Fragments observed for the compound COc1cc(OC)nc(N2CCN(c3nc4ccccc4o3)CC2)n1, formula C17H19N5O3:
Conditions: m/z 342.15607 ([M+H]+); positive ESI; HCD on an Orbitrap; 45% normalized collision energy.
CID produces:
'83.06023' '3' = C4H7N2+ | '139.05023' '3' = C6H7N2O2+ | '139.07404' '3' = C6H9N3O+ | '161.07093' '32' = C9H9N2O+ | '165.08989' '2' | '167.06899' '15' = C7H9N3O2+ | '182.09253' '100' = C8H12N3O2+ | '193.08456' '6' = C9H11N3O2+ | '208.10826' '55' = C10H14N3O2+ | '209.10367' '6' = C9H13N4O2+ | '299.11466' '3' = C15H15N4O3+ | '342.15628' '4' = C17H20N5O3+
